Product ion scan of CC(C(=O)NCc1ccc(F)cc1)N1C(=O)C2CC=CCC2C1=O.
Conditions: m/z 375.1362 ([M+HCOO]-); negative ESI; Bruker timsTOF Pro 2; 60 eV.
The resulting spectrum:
strong (>30%): 150.0561
medium (5-30%): 195.0919 163.0649 96.0083 95.0292
weak (<5%): 221.0726 158.0611 116.0504
